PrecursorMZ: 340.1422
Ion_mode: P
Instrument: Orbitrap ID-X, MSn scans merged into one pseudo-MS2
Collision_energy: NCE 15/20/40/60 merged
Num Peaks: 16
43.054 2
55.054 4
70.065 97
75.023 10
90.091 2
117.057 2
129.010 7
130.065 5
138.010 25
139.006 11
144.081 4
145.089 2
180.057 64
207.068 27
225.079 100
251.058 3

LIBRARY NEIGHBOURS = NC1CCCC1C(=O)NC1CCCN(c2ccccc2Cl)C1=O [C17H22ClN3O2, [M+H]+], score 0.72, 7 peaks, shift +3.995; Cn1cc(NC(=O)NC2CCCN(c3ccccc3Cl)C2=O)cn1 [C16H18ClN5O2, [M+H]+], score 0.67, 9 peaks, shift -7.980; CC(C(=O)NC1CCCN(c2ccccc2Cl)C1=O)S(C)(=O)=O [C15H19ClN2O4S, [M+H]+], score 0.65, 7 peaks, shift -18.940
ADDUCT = [M+H]+
FORMULA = C16H22ClN3O3
RDBE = 7
SMILES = CCC(CO)NC(=O)NC1CCCN(c2ccccc2Cl)C1=O
